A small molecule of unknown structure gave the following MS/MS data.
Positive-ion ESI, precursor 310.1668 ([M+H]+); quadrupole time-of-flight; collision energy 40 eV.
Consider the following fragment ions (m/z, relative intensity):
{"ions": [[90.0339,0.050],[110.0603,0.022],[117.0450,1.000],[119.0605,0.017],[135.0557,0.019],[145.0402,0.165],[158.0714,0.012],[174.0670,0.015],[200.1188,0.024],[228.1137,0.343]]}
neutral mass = 309.1590
precursor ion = C17H20N5O+
fragments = 228.1137 C13H14N3O+; 145.0402 C8H5N2O+; 117.0450 C7H5N2+; 90.0339 C6H4N+
formula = C17H19N5O
rdbe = 11
groups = amide; nitrile; pyridine; pyrrolidine; pyrazole
smiles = Cc1cnn(CC2CCCN2C(=O)c2ccc(C#N)c(C)n2)c1
name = 2-methyl-6-{2-[(4-methyl-1H-pyrazol-1-yl)methyl]pyrrolidine-1-carbonyl}pyridine-3-carbonitrile
